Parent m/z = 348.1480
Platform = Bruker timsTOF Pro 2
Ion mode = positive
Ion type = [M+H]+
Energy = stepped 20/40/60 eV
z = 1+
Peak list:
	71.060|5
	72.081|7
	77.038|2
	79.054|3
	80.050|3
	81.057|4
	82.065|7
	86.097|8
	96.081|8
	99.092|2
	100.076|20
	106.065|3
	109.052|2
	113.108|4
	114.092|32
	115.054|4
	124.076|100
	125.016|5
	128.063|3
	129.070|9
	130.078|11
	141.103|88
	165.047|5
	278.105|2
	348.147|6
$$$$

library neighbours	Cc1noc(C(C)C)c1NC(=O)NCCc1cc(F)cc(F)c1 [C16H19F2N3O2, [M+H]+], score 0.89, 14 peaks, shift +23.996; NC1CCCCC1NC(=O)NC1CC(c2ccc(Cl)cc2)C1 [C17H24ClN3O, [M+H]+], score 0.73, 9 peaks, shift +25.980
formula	C18H22ClN3O2
fragments	141.103 C7H13N2O+, 130.078 C10H10+, 129.070 C10H9+, 124.076 C7H10NO+, 100.076 C5H10NO+
diagnostic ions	125.016 = chlorobenzyl
smiles	Cc1noc(C(C)C)c1NC(=O)NC1CC(c2ccc(Cl)cc2)C1
name	1-[3-methyl-5-(propan-2-yl)-1,2-oxazol-4-yl]-3-[(1r,3r)-3-(4-chlorophenyl)cyclobutyl]urea
